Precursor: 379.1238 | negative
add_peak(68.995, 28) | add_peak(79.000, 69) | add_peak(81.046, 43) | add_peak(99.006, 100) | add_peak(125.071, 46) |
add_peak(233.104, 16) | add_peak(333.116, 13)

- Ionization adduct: [M+HCOO]-
- Formulas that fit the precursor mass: C13H17F3N4O3 (+1.0 ppm), C15H21ClF2N2O2 (-1.1 ppm), C10H19ClN8O3 (-3.8 ppm), C18H22O4S (+5.1 ppm); 67 CHNOPSFCl formulas within 10 ppm
- What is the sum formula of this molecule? C13H17F3N4O3
- Interpreted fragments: 333.116 C13H16F3N4O3-, 233.104 C11H13N4O2-, 125.071 C6H9N2O-, 99.006 C2H2F3O-, 81.046 C4H5N2-, 79.000 C2HF2O-, 68.995 CF3-
- Neutral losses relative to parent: CH2O2 (formic acid from the adduct) to 333.116
- Key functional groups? amide, carbamate, piperidine, pyrazole, trifluoromethyl
- Compound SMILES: Cn1cc(C(=O)NC2CCN(C(=O)OCC(F)(F)F)CC2)cn1
- Instrument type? Bruker timsTOF Pro 2
- Which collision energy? 40 eV
- CCS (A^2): 187.2
